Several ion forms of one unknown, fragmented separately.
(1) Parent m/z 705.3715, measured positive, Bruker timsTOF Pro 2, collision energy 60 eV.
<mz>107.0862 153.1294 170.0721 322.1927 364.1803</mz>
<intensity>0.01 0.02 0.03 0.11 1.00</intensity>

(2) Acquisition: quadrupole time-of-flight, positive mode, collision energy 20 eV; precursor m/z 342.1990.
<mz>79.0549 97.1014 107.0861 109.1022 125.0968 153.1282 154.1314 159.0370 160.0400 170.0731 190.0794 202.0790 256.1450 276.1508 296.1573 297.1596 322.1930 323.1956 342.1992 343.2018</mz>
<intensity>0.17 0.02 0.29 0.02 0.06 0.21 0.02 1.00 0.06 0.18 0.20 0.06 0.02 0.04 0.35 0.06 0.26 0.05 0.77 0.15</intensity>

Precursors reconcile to 341.1911 from 705.3715 as [2M+Na]+, 341.1917 from 342.1990 as [M+H]+.
Identify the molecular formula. C17H25F2N3O2
Main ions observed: from the [2M+Na]+ precursor, 364.1803 C17H25F2N3NaO2+, 322.1927 C17H25FN3O2+, 170.0721 C7H9FN3O+
Give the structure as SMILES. CCOC1CC(N(C)C(=O)c2cnn(C)c2C(F)F)C12CCCC2
